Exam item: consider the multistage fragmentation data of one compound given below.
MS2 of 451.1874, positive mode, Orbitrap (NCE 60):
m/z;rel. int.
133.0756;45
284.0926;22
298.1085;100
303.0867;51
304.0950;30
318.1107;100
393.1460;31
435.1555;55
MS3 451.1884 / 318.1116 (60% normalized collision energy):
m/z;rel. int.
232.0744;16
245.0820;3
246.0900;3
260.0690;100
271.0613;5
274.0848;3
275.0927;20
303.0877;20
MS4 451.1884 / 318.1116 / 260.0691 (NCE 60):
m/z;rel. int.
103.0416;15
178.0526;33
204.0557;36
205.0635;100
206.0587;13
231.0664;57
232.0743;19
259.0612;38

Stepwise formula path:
C26H23N6O2+, minus C8H9N2 gives C18H14N4O2+
Adduct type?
[M+H]+
Predicted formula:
C26H22N6O2
Structure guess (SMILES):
c1ccc2c(c1)nc(-c1c(N)n(-c3cc(OC)cc(OC)c3)c3nc4ccccc4nc13)n2C
